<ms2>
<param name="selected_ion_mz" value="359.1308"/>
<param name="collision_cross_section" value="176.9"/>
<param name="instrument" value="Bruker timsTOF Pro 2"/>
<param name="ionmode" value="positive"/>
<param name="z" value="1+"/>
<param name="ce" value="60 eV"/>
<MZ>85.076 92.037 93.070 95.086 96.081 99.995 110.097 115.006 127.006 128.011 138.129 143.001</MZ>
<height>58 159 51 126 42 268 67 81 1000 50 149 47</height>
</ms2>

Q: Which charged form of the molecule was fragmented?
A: [M+H]+
Q: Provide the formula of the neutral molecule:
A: C15H23ClN4O2S
Q: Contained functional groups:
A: tertiary amine; sulfonamide; pyridine; piperazine; aryl chloride
Q: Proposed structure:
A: CN1CCN(S(=O)(=O)c2cc(Cl)cnc2N)C2(CCCCC2)C1
